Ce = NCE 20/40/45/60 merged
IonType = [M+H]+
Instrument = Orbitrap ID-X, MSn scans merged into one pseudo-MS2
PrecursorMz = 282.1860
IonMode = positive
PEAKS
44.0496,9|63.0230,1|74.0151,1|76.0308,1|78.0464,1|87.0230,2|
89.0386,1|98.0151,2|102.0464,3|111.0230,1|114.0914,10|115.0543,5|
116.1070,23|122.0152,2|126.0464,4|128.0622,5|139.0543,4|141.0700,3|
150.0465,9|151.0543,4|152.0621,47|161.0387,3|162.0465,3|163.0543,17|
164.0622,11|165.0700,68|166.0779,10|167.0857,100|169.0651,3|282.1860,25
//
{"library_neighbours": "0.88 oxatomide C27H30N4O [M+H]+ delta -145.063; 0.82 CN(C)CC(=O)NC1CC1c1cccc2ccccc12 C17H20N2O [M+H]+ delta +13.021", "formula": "C19H23NO", "precursor_ion": "C19H24NO+", "fragments": "167.0857 C13H11+, 165.0700 C13H9+, 116.1070 C6H14NO+", "smiles": "CN1CCC(OC(c2ccccc2)c2ccccc2)CC1", "name": "diphenylpyraline"}
